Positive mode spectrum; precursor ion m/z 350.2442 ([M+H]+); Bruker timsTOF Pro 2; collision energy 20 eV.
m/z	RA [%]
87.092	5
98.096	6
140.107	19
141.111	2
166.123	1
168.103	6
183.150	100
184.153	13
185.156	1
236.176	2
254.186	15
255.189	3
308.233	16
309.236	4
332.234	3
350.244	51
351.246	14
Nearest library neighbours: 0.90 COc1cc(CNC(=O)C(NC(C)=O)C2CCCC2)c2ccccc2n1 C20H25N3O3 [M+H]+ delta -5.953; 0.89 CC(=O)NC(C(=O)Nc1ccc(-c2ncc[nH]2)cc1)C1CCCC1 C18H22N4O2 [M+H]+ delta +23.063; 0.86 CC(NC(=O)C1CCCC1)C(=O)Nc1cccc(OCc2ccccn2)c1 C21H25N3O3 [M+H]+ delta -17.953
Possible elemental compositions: C19H31N3O3 (+1.1 ppm), C16H32FN3O4 (-2.2 ppm), C14H32ClN7O (+3.5 ppm), C17H30F3N3O (+8.1 ppm), C16H35N3O3S (-8.6 ppm); 16 CHNOPSFCl formulas within 10 ppm
Molecular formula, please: C19H31N3O3
What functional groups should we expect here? amide, pyrrolidine
What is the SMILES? CC(=O)NC(CC1CCC1)C(=O)NC1CCN(C(=O)CC2CCC2)C1
